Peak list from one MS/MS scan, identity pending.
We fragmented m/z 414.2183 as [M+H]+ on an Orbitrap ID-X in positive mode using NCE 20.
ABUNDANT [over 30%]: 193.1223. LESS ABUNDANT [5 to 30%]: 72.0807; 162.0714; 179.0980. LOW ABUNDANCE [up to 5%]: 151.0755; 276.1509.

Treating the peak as [M+H]+ leaves a neutral of 414.2183 - 1.0073 = 413.2110 Da.
Elemental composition C23H28FN3O3 (-1.1 ppm, RDBE 11), picked from 42 formulas within 5 ppm.
Assigned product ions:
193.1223 C12H17O2+, loss of C11H12FN3O
179.0980 C10H12FN2+, loss of C13H17NO3
162.0714 C10H9FN+, loss of C13H20N2O3
72.0807 C4H10N+, loss of C19H19FN2O3
Parts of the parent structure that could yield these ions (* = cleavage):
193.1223 *C(c1ccc(OC)c(OC)c1)C(C)C
179.0980 *NCCc1c[nH]c2ccc(F)cc12
162.0714 *CCc1c[nH]c2ccc(F)cc12
72.0807 *NC(*)C(C)C
ID: COc1ccc(C(NC(=O)NCCc2c[nH]c3ccc(F)cc23)C(C)C)cc1OC  FORMULA: C23H28FN3O3
